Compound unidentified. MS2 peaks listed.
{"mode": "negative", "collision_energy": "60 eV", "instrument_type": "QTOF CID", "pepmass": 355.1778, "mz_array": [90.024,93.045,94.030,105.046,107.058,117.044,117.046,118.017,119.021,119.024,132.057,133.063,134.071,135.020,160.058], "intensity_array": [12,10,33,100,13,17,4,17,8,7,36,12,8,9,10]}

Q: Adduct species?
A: [M-H]-
Q: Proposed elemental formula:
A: C19H24N4O3
Q: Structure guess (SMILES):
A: COC1CC(c2ncc[nH]2)N(C(=O)c2ccc(OC3CCCC3)nc2)C1
